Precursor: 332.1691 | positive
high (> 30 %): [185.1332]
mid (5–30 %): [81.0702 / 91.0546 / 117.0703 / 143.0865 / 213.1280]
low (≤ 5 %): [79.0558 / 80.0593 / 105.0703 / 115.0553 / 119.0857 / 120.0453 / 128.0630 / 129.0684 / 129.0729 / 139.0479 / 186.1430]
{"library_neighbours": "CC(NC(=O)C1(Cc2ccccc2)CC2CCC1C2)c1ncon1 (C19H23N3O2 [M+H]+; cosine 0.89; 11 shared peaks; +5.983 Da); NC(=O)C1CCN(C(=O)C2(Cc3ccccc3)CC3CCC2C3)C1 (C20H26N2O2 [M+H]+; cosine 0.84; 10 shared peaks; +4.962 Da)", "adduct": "[M+H]+", "candidate_formulas": "C9H26N5O6P (-0.7 ppm), C14H28F3NS2 (+0.9 ppm), C19H25NO2S (+3.7 ppm), C14H26ClN5S (+6.3 ppm), C16H29NO2S2 (-6.5 ppm); 36 CHNOPSFCl formulas within 10 ppm", "formula": "C19H25NO2S", "fragments": "185.1332 C14H17+; 117.0703 C9H9+; 91.0546 C7H7+", "diagnostic_ions": "91.0546 = benzyl/tropylium", "smiles": "O=C(N1CCS(=O)CC1)C1(Cc2ccccc2)CC2CCC1C2", "instrument": "Bruker timsTOF Pro 2", "collision_energy": "stepped 20/40/60 eV", "ccs": "173.2"}
